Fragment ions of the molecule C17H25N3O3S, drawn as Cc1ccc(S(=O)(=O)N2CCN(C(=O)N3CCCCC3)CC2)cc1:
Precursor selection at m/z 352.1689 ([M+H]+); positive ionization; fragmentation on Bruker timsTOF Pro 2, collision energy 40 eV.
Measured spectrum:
112.076/1.00(C6H10NO+)  69.070/0.28(C5H9+)
91.054/0.10(C7H7+)  155.017/0.05(C7H7O2S+)
84.081/0.05(C5H10N+)
CCS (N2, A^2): 180.5
